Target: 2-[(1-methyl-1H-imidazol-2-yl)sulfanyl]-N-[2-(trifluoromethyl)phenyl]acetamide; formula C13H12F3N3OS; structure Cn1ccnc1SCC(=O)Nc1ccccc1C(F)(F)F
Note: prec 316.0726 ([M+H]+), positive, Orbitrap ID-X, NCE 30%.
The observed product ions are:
**major, 30-100%** 127.0324,155.0272
**moderate, 5-30%** 256.0539,316.0725
**minor, 0-5%** 113.0168,276.0603,298.0623
